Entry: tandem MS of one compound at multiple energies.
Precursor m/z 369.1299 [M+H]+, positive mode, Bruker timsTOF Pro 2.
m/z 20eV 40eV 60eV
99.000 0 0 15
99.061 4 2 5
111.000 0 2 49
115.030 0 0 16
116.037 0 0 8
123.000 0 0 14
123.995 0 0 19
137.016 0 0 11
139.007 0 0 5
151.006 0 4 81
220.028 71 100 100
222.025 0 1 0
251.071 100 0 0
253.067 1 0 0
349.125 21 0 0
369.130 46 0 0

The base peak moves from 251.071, C11H12ClN4O+, at the lowest energy to 220.028, C10H7ClN3O+, at the highest.
Question: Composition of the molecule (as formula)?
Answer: C17H19ClF2N4O
Question: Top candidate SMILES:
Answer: Cc1nn(-c2cccc(Cl)c2)nc1C(=O)N(C)C1CCC(F)(F)CC1
